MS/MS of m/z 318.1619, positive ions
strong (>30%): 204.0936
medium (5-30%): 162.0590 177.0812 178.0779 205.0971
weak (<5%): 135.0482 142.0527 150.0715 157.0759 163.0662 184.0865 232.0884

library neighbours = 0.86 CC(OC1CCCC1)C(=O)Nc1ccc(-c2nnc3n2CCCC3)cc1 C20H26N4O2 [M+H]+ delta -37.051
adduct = [M+H]+
candidate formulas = C10H20FN9S (-0.1 ppm), C9H22ClF2N7O (+1.2 ppm), C17H20FN3O2 (+2.1 ppm); 29 CHNOPSFCl formulas within 10 ppm
formula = C17H20FN3O2
groups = amide, benzene ring, pyrazole, aryl fluoride
smiles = c1ccn(-c2ccc(NC(=O)C(C)OC3CCCC3)cc2F)n1
instrument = Bruker timsTOF Pro 2
collision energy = 40 eV
ccs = 183.5
